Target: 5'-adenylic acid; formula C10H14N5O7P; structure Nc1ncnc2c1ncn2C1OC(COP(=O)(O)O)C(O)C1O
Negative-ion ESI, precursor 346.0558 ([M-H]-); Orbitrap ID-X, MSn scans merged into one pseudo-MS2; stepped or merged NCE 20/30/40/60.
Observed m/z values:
abundant (>30%): [78.9587, 96.9692, 134.0468, 346.0545]
less abundant (5-30%): [107.0361, 150.9795, 211.0004]
low abundance (<5%): [92.0252]
